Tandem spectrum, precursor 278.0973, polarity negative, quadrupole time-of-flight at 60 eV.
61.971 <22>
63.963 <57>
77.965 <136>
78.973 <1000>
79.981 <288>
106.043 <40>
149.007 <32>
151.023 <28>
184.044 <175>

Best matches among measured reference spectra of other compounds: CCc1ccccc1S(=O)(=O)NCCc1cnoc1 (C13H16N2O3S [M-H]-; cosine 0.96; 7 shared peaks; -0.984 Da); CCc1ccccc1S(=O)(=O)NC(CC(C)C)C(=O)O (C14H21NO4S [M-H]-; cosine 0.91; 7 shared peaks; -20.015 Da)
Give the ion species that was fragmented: [M-H]-
Formulas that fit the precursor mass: C13H17N3O2S (+1.5 ppm), C10H15F6NO (-4.3 ppm), C14H18NO3P (+7.7 ppm); 23 CHNOPSFCl formulas within 10 ppm
What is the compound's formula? C13H17N3O2S
Give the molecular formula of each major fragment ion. 184.044 C8H10NO2S-; 79.981 H2NO2S-; 78.973 HNO2S-; 77.965 NO2S-; 63.963 O2S-
What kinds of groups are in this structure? sulfonamide; benzene ring; pyrazole
Proposed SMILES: CCc1ccccc1S(=O)(=O)NC(C)c1cc[nH]n1
Record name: 2-ethyl-N-[1-(1H-pyrazol-3-yl)ethyl]benzene-1-sulfonamide
